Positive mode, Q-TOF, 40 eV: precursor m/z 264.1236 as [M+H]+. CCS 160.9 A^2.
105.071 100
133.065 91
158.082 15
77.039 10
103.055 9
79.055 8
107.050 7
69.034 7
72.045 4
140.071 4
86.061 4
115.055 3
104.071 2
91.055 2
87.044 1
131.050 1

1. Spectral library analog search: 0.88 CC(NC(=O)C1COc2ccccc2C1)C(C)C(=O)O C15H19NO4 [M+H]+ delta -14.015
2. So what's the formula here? C14H17NO4
3. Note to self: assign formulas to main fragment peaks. 158.082 C7H12NO3+, 133.065 C9H9O+, 105.071 C8H9+
4. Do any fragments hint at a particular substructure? 77.039 = phenyl
5. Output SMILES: C1(NC(=O)C2CCc3ccccc3O2)COCC1O
